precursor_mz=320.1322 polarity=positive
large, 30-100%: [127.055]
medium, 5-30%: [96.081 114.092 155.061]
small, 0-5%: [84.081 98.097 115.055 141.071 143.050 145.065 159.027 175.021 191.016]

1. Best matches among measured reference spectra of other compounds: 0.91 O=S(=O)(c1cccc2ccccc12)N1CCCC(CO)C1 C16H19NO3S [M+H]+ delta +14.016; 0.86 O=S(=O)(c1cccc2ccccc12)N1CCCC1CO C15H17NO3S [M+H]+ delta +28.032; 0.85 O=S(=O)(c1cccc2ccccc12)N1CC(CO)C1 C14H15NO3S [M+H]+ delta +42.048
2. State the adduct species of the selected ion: [M+H]+
3. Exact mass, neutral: 319.1242
4. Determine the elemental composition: C17H21NO3S
5. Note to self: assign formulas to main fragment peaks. 191.016 C10H7O2S+; 127.055 C10H7+; 114.092 C6H12NO+; 96.081 C6H10N+
6. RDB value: 8
7. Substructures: methoxy, sulfonamide, benzene ring, piperidine
8. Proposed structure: COCC1CCCN(S(=O)(=O)c2cccc3ccccc23)C1
9. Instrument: Bruker timsTOF Pro 2
10. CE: 40 eV
11. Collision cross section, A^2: 165.3
